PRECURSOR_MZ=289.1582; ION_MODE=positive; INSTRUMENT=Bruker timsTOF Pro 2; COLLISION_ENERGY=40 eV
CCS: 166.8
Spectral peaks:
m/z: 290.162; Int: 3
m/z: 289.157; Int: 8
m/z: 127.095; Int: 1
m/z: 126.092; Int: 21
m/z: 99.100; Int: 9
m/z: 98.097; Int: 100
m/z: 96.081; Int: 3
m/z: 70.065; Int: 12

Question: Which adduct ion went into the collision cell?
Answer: [M+H]+
Question: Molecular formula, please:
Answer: C13H24N2O3S
Question: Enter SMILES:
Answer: CN1CCCC(C(=O)N2CCS(=O)(=O)C(C)(C)C2)C1
Question: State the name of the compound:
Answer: 2,2-dimethyl-4-(1-methylpiperidine-3-carbonyl)-1lambda6-thiomorpholine-1,1-dione
